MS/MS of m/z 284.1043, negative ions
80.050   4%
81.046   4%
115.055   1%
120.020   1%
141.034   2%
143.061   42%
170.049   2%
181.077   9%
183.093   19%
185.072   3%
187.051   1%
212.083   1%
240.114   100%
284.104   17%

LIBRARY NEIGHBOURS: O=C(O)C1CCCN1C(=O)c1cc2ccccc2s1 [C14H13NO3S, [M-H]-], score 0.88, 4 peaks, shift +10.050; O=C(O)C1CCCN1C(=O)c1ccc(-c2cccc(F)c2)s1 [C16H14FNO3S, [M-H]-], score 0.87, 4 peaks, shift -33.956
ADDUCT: [M-H]-
CANDIDATE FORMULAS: C15H15N3O3 (+0.8 ppm), C15H15F4N (-8.7 ppm), C11H21ClFNO4 (-9.6 ppm); 29 CHNOPSFCl formulas within 10 ppm
FORMULA: C15H15N3O3
FRAGMENTS: 240.114 C14H14N3O-; 143.061 C9H7N2-; 80.050 C5H6N-
GROUPS: carboxylic acid; amide; benzene ring; pyrazole
SMILES: O=C(O)CN(C(=O)c1cc(-c2ccccc2)[nH]n1)C1CC1
NAME: 2-[N-cyclopropyl-1-(5-phenyl-1H-pyrazol-3-yl)formamido]acetic acid
INSTRUMENT: Bruker timsTOF Pro 2
COLLISION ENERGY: 20/40/60 eV combined
CCS: 168.7
